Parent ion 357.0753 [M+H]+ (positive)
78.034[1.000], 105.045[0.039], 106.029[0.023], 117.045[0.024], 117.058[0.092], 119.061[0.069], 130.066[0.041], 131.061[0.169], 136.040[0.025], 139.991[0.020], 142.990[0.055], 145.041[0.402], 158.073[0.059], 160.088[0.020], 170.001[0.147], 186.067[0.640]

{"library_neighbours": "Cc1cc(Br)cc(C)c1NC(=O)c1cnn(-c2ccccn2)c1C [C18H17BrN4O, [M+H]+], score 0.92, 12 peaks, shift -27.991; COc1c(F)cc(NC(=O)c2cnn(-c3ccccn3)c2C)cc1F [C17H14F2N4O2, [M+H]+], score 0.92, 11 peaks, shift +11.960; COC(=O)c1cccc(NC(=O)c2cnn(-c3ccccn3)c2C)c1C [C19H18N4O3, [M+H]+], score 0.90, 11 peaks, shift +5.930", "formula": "C17H13ClN4O3", "precursor_ion": "C17H14ClN4O3+", "smiles": "C1Oc2cc(Cl)c(NC(=O)c3cnn(-c4ccccn4)c3C)cc2O1", "name": "N-(6-chloro-1,3-dioxaindan-5-yl)-5-methyl-1-(pyridin-2-yl)-1H-pyrazole-4-carboxamide", "instrument": "Bruker timsTOF Pro 2", "collision_energy": "60 eV", "ccs": "184.9"}
